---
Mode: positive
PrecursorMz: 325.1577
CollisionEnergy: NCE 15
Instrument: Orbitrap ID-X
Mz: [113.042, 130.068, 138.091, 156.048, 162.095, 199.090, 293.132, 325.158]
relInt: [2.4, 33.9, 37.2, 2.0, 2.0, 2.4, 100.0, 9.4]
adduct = [M+H]+
precursor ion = C16H25N2O3S+
fragments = 293.132 C15H21N2O2S+, 138.091 C8H12NO+, 130.068 C6H12NS+
formula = C16H24N2O3S
rdbe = 6
smiles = C1(CNC(=O)NCCOc2ccccc2)(OC)CCSCC1
